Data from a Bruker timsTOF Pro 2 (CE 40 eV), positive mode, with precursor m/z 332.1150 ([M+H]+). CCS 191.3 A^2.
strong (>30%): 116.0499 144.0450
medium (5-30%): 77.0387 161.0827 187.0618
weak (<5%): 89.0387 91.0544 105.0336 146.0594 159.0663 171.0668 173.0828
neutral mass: 331.1069
formula: C18H13N5O2
groups: amide, benzene ring
name: 3-phenyl-N-[3-(4H-1,2,4-triazol-3-yl)phenyl]-1,2-oxazole-5-carboxamide
smiles: c1c(-c2ccccc2)noc1C(=O)Nc1cccc(-c2nnc[nH]2)c1
